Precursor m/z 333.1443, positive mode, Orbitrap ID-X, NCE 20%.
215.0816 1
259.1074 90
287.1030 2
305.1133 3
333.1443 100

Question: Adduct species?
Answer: [M+H]+
Question: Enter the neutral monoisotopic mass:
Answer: 332.1372
Question: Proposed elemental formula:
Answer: C17H20N2O5
Question: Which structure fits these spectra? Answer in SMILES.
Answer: CCOC(=O)C(CC)c1cc2n(c(=O)c1C#N)CCC21OCCO1
